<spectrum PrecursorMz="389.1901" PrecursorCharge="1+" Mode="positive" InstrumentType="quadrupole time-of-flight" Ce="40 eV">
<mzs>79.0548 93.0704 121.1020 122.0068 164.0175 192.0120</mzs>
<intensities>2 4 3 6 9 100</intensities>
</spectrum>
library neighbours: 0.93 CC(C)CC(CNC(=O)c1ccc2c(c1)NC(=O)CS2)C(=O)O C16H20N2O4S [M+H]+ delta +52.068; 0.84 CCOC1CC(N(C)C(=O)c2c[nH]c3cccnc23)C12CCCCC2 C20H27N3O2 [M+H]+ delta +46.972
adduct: [M+H]+
candidate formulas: C21H28N2O3S (+2.0 ppm), C11H26F2N8O3S (+3.0 ppm), C17H34ClFO4S (-5.7 ppm), C15H33O9P (-8.7 ppm), C11H30ClN8O3P (-10.0 ppm); 94 CHNOPSFCl formulas within 10 ppm
formula: C21H28N2O3S
fragments: 192.0120 C9H6NO2S+; 164.0175 C8H6NOS+; 122.0068 C6H4NS+
smiles: CCOC1CC(N(C)C(=O)c2ccc3c(c2)NC(=O)CS3)C12CCCCC2
